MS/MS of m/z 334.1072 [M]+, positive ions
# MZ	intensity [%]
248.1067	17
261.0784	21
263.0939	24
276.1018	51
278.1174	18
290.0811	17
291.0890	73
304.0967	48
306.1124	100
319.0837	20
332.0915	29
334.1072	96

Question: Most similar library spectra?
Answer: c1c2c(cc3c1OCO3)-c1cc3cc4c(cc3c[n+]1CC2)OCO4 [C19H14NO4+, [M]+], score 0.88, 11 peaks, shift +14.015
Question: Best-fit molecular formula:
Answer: C20H16NO4+
Question: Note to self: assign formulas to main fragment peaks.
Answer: 306.1124 C19H16NO3+; 304.0967 C19H14NO3+; 291.0890 C18H13NO3+; 276.1018 C18H14NO2+; 263.0939 C17H13NO2+
Question: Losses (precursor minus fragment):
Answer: CO (carbon monoxide) to 306.1124; CH2O (formaldehyde) to 304.0967
Question: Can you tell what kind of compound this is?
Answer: Alkaloids and derivatives / Protoberberine alkaloids and derivatives
Question: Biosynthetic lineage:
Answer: Alkaloids / Tyrosine alkaloids / Protoberberine alkaloids
Question: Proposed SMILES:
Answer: Cc1c2[n+](cc3c4c(ccc13)OCO4)CCc1cc3c(cc1-2)OCO3
Question: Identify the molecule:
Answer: Corysamine
Question: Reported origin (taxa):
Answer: Stylophorum lasiocarpum, Stylophorum diphyllum, among others
Question: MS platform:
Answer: Orbitrap ID-X
Question: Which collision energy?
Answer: NCE 60%
